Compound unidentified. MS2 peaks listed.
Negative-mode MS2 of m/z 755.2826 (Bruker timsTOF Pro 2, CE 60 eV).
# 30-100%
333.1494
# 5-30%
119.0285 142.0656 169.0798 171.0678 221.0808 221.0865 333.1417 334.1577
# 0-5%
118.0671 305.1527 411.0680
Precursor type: [2M-H]-
What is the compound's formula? C19H18N6O3
Proposed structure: O=C(O)c1cc(C(=O)N2CCN(c3ncccn3)CC2)n(-c2ccccc2)n1
